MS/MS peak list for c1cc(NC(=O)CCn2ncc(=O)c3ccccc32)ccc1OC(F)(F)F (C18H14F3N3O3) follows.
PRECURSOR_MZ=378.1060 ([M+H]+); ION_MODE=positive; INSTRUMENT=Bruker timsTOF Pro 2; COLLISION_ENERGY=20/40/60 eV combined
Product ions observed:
    (92.051, 7)
    (132.045, 10)
    (147.056, 58)
    (149.022, 5)
    (159.056, 15)
    (176.033, 61) C7H5F3NO+
    (190.049, 2)
    (201.067, 13)
    (204.028, 20) C8H5F3NO2+
    (204.064, 5) C9H9F3NO+
    (232.059, 21) C10H9F3NO2+
    (378.107, 100) C18H15F3N3O3+
CCS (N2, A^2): 188.5
